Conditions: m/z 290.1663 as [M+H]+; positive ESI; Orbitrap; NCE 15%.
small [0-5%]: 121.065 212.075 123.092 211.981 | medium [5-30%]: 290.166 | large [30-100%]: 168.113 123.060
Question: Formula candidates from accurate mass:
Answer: C16H20FN3O (-0.1 ppm), C8H22ClF2N7 (-1.1 ppm), C19H19N3 (+3.9 ppm); 6 CHNOPSFCl formulas within 5 ppm
Question: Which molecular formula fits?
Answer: C16H20FN3O
Question: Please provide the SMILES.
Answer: CC(C)c1cnn(CC(=O)NC(C)c2ccc(F)cc2)c1
